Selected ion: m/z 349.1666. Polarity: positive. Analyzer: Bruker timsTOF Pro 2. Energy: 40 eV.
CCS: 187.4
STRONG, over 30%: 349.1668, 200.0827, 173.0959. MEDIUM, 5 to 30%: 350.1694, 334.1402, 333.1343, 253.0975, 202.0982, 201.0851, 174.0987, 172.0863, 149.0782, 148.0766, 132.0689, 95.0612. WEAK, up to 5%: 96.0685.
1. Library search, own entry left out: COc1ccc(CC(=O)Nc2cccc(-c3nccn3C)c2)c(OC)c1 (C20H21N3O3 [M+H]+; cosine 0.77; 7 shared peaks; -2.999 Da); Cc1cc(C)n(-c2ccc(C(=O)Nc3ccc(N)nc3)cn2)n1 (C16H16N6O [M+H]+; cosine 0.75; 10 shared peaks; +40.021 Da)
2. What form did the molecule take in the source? [M+H]+
3. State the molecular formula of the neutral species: C20H20N4O2
4. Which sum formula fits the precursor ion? C20H21N4O2+
5. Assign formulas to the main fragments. 253.0975 C15H13N2O2+, 202.0982 C11H12N3O+, 200.0827 C11H10N3O+, 148.0766 C9H10NO+, 95.0612 C5H7N2+
6. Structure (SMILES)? n1(-c2ccc(C(=O)N(C)c3ccc4c(c3)CCO4)cn2)nc(C)cc1C
